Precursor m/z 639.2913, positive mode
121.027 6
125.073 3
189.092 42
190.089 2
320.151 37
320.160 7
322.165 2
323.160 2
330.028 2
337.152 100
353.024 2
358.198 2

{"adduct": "[2M+H]+", "formula": "C17H21NO5", "name": "4-[4-(cyclopentyloxy)benzoyl]morpholine-2-carboxylic acid", "smiles": "O=C(O)C1CN(C(=O)c2ccc(OC3CCCC3)cc2)CCO1", "instrument": "Bruker timsTOF Pro 2", "collision_energy": "40 eV", "ccs": "253.3"}
